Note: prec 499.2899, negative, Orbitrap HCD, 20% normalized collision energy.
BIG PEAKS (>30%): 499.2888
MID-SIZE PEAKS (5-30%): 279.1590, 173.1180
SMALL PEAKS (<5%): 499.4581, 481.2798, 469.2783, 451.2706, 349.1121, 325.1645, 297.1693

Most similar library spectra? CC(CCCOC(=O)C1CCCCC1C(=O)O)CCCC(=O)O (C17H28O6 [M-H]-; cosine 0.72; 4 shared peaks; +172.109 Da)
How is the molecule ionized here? [M-H]-
Candidate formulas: C25H47F3O2S2 (+0.4 ppm), C26H44O9 (-2.7 ppm), C27H48O4S2 (-4.4 ppm); 69 CHNOPSFCl formulas within 5 ppm
Top-ranked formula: C26H44O9
Note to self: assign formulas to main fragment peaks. 297.1693 C16H25O5-; 279.1590 C16H23O4-; 173.1180 C9H17O3-
Which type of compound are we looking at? Fatty Acyls / Fatty acids and conjugates
Anyone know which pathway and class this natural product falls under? Polyketides; Linear polyketides; Open-chain polyketides
Proposed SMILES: CC(=CC(=O)OCCCCCCCCC(=O)O)CC1OCC(CC2OC2C(C)C(C)O)C(O)C1O
Name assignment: Mupirocin
Known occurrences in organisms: Pseudomonas fluorescens
